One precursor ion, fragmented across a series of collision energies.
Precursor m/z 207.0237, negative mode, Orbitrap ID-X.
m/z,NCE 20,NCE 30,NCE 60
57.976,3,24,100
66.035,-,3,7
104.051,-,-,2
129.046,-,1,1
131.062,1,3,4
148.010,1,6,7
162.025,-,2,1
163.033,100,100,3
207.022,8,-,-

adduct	[M-H]-
fragments	163.033 C8H7N2S-
formula	C9H8N2O2S
smiles	O=C(O)c1c[nH]cc1-c1scnc1C
